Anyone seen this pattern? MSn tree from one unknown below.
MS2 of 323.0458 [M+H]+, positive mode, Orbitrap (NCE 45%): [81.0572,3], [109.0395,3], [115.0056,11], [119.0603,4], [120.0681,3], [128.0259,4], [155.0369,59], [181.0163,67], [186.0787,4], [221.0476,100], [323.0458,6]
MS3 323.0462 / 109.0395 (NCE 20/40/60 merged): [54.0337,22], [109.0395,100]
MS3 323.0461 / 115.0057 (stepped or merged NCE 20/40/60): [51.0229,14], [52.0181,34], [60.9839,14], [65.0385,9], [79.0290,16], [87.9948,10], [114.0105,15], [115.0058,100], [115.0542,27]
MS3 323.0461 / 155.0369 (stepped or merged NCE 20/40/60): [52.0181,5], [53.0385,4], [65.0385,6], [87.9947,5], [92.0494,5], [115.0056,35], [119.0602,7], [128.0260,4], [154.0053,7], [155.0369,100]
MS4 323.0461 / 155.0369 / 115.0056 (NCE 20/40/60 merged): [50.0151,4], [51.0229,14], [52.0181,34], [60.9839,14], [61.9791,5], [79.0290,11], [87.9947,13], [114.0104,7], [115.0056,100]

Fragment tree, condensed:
C14H13Cl2N4O+, minus C10H9ClN2O gives C4H4ClN2+
C14H13Cl2N4O+, minus C7H5ClN2O gives C7H8ClN2+, minus C3H4 gives C4H4ClN2+
Q: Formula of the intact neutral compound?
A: C14H12Cl2N4O
Q: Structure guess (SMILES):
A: Clc1ccc2oc(N3CC(Cn4cc(Cl)cn4)C3)nc2c1
